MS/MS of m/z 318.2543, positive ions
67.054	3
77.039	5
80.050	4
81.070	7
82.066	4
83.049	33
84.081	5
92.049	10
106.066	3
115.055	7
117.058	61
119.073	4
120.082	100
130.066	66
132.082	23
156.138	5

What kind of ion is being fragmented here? [M+H]+
Which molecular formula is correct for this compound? C19H31N3O
Can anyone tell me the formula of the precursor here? C19H32N3O+
Molecular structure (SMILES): O1CCC(CC(C)NCC2CCN(C)C2c2cccnc2)CC1
MS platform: Bruker timsTOF Pro 2
Energy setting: 60 eV
CCS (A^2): 181.9
